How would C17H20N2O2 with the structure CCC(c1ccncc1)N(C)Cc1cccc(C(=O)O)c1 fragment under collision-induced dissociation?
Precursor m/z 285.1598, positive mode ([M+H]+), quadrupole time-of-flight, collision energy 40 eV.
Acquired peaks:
77.0391 (7), 92.0498 (72), 118.0655 (12), 120.0811 (87), 135.0443 (100)
Ion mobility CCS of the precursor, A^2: 171.1
